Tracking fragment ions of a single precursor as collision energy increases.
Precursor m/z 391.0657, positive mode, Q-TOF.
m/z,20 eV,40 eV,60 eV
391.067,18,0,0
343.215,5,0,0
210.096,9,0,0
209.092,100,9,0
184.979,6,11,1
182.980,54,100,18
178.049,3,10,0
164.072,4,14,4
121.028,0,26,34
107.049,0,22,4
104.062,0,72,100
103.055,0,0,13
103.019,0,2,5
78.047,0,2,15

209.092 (C10H13N2O3+) dominates at low energy and 104.062 (C8H8+) at high energy.
How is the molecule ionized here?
[M+H]+
Key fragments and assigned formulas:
209.092 C10H13N2O3+; 182.980 C8H8Br+; 178.049 C9H8NO3+; 164.072 C9H10NO2+; 121.028 C7H5O2+; 107.049 C7H7O+; 104.062 C8H8+; 103.055 C8H7+
Candidate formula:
C18H19BrN2O3
Enter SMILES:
CNC(=O)c1ccc(OCC(=O)NC(C)c2ccc(Br)cc2)cc1
